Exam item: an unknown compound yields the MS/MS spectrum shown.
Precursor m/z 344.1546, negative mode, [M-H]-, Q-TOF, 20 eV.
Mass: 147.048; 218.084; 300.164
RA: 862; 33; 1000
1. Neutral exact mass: 345.1610
2. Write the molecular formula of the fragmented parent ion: C16H26NO5S-
3. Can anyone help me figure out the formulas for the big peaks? 300.164 C15H26NO3S-; 218.084 C9H16NO3S-; 147.048 C6H11O2S-
4. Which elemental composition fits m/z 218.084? C9H16NO3S-
5. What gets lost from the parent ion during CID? CO2 (carbon dioxide) to 300.164
6. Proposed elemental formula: C16H27NO5S
7. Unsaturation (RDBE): 4
8. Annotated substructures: carboxylic acid, amide, sulfone, piperidine
9. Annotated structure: CC(C)(C(=O)O)C(=O)N1CCC(S(=O)(=O)C2CCCCC2)CC1
